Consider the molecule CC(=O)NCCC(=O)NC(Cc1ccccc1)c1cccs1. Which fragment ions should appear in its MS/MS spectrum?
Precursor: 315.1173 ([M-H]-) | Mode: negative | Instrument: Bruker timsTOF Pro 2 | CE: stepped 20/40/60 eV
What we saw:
{"peaks": [[224.063, 100, "C10H12N2O2S-"], [129.067, 72, "C5H9N2O2-"], [315.117, 35, "C17H19N2O2S-"], [273.106, 25, "C15H17N2OS-"], [118.066, 8, "C8H8N-"], [111.057, 8, "C5H7N2O-"], [182.052, 3, "C8H10N2OS-"], [70.030, 3, "C3H4NO-"], [82.996, 3, "C4H3S-"], [168.082, 2]]}
